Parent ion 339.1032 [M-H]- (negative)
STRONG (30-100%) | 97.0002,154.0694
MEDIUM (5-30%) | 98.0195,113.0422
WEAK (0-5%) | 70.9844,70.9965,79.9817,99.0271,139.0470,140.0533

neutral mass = 340.1091
candidate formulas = C12H18F6O4 (-1.3 ppm), C15H20N2O5S (+3.5 ppm), C13H22F2N2O2S2 (+4.1 ppm), C14H21N4O2PS (-5.3 ppm); 81 CHNOPSFCl formulas within 10 ppm
formula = C13H22F2N2O2S2
precursor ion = C13H21F2N2O2S2-
fragments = 154.0694 C8H12NS-
smiles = CC(F)(F)CCS(=O)(=O)NCCc1nc(C(C)(C)C)cs1
instrument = Bruker timsTOF Pro 2
collision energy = 60 eV
ccs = 184.1
